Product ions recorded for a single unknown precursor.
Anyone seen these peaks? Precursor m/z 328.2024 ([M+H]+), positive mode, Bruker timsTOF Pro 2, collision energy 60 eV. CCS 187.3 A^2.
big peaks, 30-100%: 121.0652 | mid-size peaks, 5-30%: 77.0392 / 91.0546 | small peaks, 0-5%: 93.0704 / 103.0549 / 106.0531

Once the [M+H]+ adduct is accounted for, M = 328.2024 - 1.0073 = 327.1951 Da.
Elemental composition C19H25N3O2 (+1.4 ppm, RDBE 9), picked from 27 formulas within 10 ppm.
Consistent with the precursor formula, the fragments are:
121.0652 C8H9O+, loss of C11H17N3O
103.0549 C8H7+, loss of C11H19N3O2
91.0546 C7H7+, loss of C12H19N3O2; benzyl/tropylium
77.0392 C6H5+, loss of C13H21N3O2; phenyl
Substructure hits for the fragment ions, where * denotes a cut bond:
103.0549 *Cc1ccc(*)cc1C
91.0546 *c1ccc(*)c(C)c1
Here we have N-[(2-methyl-4-propoxyphenyl)methyl]-5H,6H,7H,8H-imidazo[1,2-a]pyridine-7-carboxamide, C19H25N3O2, whose SMILES is CCCOc1ccc(CNC(=O)C2CCn3ccnc3C2)c(C)c1.
